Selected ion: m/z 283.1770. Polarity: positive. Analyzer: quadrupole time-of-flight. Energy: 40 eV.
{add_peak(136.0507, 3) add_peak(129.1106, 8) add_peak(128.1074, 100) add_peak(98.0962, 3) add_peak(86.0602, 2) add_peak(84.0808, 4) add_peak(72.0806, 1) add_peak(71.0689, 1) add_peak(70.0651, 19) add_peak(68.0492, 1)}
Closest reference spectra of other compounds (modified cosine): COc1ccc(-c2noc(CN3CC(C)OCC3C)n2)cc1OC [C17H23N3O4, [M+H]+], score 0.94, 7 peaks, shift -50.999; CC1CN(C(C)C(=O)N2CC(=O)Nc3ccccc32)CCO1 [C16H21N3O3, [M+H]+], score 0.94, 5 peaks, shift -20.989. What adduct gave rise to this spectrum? [M+H]+. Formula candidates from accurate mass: C13H22N4O3 (+1.9 ppm), C12H27ClN2O3 (-4.6 ppm), C12H26O7 (+6.6 ppm), C13H22F4N2 (-7.8 ppm); 10 CHNOPSFCl formulas within 10 ppm. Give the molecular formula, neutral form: C13H22N4O3. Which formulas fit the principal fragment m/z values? 136.0507 C6H6N3O+, 128.1074 C7H14NO+, 84.0808 C5H10N+, 70.0651 C4H8N+. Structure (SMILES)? CCOC(=O)c1cnn(CCN2CCOCC2C)c1N.
